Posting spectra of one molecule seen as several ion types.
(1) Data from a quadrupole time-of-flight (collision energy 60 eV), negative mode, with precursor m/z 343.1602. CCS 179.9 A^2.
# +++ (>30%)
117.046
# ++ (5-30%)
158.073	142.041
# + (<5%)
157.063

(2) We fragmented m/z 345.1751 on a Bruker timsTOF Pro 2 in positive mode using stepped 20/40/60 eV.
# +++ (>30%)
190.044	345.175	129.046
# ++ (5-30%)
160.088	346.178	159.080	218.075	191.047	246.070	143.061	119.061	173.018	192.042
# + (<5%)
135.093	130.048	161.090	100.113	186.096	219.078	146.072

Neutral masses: 344.1675 from 343.1602 as [M-H]-; 344.1678 from 345.1751 as [M+H]+.
FORMULA: C18H24N4OS
FRAGMENTS: from the [M-H]- precursor, 158.073 C9H8N3-, 142.041 C8H4N3-
SMILES: CC1CCN(C(=O)C(C)SCc2nc(N)c3ccccc3n2)CC1
NAME: 2-{[(4-aminoquinazolin-2-yl)methyl]sulfanyl}-1-(4-methylpiperidin-1-yl)propan-1-one
